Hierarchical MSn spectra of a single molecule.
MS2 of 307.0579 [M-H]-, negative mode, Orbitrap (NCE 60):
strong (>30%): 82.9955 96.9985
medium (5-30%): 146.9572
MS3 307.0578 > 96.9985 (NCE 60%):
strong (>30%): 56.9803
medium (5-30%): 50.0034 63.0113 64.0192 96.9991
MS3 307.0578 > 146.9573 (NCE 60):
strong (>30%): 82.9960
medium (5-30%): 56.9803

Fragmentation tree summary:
C14H15N2O2S2- -(C10H12N2)-> C4H3O2S2-
Based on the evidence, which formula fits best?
C14H16N2O2S2
Annotated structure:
c1(S(=O)(=O)NC(=NCCC)c2ccccc2)cccs1
